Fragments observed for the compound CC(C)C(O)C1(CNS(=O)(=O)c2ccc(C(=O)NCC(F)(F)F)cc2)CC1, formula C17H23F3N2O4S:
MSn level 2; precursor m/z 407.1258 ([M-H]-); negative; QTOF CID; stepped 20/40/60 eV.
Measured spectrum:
**Dominant, > 30 %** 407.127 [C17H22F3N2O4S-]
**Intermediate, 5–30 %** 92.051 [C6H6N-],156.012 [C6H6NO2S-],177.047,197.053,202.049 [C9H7F3NO-],217.060,218.044,281.021 [C9H8F3N2O3S-],387.121 [C17H21F2N2O4S-]
**Minor, ≤ 5 %** 103.996 [C3F2NO-],367.115 [C17H20FN2O4S-]
